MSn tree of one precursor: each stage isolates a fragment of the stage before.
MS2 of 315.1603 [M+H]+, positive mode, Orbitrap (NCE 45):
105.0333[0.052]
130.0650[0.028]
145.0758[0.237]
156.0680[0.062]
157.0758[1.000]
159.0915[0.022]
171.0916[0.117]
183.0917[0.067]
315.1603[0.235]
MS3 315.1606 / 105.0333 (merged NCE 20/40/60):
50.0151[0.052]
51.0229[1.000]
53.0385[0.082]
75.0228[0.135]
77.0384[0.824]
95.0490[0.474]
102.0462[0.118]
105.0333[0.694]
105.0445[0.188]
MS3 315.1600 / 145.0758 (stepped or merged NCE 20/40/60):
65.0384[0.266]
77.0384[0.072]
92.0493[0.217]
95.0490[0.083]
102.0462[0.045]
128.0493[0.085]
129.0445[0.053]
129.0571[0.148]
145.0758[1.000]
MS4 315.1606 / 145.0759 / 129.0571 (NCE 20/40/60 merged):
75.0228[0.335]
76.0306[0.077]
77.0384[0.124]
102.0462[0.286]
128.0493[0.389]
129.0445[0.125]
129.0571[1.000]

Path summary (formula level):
C20H19N4+, minus C11H10N2 gives C9H9N2+, minus H2N gives C9H7N+
formula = C20H18N4
smiles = Cc1nc2ccccc2n1C1CN(c2ccnc3ccccc23)C1
